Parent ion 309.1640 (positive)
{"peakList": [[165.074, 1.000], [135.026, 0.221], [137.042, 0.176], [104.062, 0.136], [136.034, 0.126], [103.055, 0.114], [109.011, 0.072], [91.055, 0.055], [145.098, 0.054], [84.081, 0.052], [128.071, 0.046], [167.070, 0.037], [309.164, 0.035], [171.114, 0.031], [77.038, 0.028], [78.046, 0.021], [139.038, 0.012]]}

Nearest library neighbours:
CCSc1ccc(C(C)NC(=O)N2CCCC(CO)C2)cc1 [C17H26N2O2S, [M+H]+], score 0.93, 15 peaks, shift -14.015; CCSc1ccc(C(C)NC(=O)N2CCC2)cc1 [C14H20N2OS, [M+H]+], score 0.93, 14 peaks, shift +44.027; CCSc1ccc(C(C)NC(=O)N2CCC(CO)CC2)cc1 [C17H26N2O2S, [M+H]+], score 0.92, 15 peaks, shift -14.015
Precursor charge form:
[M+H]+
Formula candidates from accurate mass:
C16H21F5 (+1.2 ppm), C14H29O3PS (-2.5 ppm), C16H24N2O2S (+2.8 ppm); 26 CHNOPSFCl formulas within 10 ppm
Q: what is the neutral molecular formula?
C16H24N2O2S
Fragment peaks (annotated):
165.074 C10H13S+, 137.042 C8H9S+, 136.034 C8H8S+, 135.026 C8H7S+, 104.062 C8H8+
Report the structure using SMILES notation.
c1cc(C(C)NC(=O)N2CCCC(O)C2)ccc1SCC
Which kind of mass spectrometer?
Bruker timsTOF Pro 2
CE:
stepped 20/40/60 eV
Collision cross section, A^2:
177.4
